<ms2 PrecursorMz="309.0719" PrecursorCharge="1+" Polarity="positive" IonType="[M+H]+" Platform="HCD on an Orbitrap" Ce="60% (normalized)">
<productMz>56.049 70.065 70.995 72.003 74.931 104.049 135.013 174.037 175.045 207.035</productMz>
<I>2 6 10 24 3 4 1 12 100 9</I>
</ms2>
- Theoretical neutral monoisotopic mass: 308.0653
- Which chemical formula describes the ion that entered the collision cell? C14H17N2O2S2+
- Product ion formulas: 175.045 C10H9NS+; 174.037 C10H8NS+; 70.065 C4H8N+
- Determine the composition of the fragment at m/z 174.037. C10H8NS+
- Loss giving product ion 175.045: C4H8NO2S
- Formula: C14H16N2O2S2
- In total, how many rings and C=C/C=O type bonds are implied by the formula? 8
- Which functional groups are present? sulfonamide, benzene ring, thiazole
- Can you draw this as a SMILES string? Cc1csc(-c2ccc(S(=O)(=O)NC3(C)CC3)cc2)n1
